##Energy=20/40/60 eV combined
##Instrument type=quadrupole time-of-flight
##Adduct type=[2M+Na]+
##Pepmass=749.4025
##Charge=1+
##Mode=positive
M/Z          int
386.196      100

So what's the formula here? C21H25N5O. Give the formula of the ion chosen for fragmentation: C42H50N10NaO2+. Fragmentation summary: 386.196 C21H25N5NaO+.
